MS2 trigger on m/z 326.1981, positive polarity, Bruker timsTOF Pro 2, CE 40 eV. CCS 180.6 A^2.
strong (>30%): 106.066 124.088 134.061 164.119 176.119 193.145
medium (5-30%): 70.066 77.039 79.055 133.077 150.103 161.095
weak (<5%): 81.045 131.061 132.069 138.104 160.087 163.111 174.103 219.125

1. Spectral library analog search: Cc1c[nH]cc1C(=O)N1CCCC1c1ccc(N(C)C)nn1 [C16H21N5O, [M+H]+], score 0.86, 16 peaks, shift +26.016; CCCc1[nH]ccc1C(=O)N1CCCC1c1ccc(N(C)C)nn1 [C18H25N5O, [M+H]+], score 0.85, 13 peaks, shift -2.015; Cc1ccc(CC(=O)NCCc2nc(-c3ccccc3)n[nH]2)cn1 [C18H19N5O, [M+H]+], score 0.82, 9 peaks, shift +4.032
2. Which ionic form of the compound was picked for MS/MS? [M+H]+
3. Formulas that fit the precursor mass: C18H23N5O (+1.7 ppm), C17H28ClN3O (-3.9 ppm), C15H29F2NO2S (+6.5 ppm), C11H28N5O4P (+9.0 ppm); 21 CHNOPSFCl formulas within 10 ppm
4. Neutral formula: C18H23N5O
5. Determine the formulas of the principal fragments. 193.145 C10H17N4+, 176.119 C10H14N3+, 164.119 C9H14N3+, 134.061 C8H8NO+, 133.077 C8H9N2+, 124.088 C6H10N3+, 106.066 C7H8N+, 70.066 C4H8N+
6. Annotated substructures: amide, pyrrolidine
7. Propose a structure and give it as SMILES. CN(C)c1ccc(C2CCCN2C(=O)c2cc[nH]c2C2CC2)nn1
